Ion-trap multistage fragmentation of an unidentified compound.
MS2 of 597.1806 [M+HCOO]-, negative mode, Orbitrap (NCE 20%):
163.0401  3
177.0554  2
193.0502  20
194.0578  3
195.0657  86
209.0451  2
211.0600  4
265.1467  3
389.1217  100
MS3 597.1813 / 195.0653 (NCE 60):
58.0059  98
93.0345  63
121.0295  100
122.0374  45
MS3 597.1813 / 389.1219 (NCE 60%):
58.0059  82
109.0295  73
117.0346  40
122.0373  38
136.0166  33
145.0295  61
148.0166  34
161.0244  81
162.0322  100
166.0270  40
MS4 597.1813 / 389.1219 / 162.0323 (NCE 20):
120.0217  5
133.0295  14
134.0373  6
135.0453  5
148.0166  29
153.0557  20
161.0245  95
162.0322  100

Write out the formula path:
C27H33O15-, minus C17H22O11 gives C10H11O4-
C27H33O15-, minus C7H12O7 gives C20H21O8-, minus C11H15O5 gives C9H6O3-
Question: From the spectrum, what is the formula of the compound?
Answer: C26H32O13
Question: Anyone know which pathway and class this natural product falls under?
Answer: Shikimates and Phenylpropanoids; Lignans
Question: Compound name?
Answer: Prinsepiol-4-O-Beta-D-Glucopyranoside
Question: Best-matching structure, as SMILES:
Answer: COc1cc(C2OCC3(O)C(c4ccc(OC5OC(CO)C(O)C(O)C5O)c(OC)c4)OCC23O)ccc1O
Question: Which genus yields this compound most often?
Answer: Valeriana
